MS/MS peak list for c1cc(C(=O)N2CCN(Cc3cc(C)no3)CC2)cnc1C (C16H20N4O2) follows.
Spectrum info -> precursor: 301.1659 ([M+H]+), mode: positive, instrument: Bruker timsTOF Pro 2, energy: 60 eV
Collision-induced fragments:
65.038 (12),
92.049 (100),
93.057 (30),
107.073 (4),
120.044 (27),
120.081 (3),
122.060 (5)
